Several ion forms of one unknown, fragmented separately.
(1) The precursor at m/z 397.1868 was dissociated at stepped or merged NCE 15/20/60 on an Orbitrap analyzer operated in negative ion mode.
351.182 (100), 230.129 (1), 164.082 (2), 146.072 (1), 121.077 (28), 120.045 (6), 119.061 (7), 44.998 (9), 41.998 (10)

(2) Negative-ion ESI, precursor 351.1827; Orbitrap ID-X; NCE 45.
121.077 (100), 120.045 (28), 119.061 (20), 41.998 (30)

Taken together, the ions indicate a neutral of 352.1886 from 397.1868 as [M+HCOO]-, 352.1900 from 351.1827 as [M-H]-.
Q: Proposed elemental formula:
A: C20H24N4O2
Q: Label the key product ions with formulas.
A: from the [M+HCOO]- precursor, 351.182 C20H23N4O2-; 121.077 C7H9N2-; 120.045 C7H6NO-; 119.061 C7H7N2-; 41.998 CNO-
Q: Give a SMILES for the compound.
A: O=C(NC1CCCN(C(=O)c2ccccc2)C1)c1n[nH]c2c1CCCC2
